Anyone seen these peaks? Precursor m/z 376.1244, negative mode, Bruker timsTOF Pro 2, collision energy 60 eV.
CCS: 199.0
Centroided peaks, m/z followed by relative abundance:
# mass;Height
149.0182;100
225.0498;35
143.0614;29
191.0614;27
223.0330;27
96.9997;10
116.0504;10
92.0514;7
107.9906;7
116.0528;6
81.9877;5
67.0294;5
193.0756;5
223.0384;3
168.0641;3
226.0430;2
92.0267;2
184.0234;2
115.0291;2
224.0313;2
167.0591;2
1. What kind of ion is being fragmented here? [M-H]-
2. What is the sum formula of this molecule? C20H19N5OS
3. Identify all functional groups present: amide, benzene ring, thiophene, imidazole, pyrazole
4. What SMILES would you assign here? O=C(NCCCn1ccnc1)c1cn(-c2ccccc2)nc1-c1cccs1
